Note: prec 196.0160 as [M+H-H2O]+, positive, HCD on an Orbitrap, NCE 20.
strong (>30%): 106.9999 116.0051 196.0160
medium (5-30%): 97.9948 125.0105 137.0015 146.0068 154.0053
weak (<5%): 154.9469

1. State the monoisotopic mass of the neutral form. 213.0193
2. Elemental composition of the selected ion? C9H7ClNO2+
3. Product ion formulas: 154.0053 C7H5ClNO+
4. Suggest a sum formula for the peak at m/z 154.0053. C7H5ClNO+
5. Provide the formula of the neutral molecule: C9H8ClNO3
6. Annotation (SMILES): CC(=O)Nc1c(Cl)cccc1C(=O)O
